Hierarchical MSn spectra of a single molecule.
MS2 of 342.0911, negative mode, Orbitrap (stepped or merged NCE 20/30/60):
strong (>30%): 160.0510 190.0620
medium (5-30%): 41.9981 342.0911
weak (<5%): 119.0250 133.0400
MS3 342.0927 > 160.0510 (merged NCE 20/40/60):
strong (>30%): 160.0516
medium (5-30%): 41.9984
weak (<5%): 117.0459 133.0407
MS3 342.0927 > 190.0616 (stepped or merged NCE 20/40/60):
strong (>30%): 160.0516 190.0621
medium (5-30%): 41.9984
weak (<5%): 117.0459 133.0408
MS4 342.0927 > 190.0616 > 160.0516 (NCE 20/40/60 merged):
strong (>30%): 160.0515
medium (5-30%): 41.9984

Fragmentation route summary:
C17H16N3O3S- -(C9H10O2S)-> C8H6N3O-
C17H16N3O3S- -(C8H8OS)-> C9H8N3O2- -(CH2O)-> C8H6N3O-
1. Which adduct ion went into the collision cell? [M-H]-
2. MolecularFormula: C17H17N3O3S
3. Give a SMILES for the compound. Cc1ccc(CCc2nc(-c3cc4c([nH]c3=O)CCOC4)no2)s1
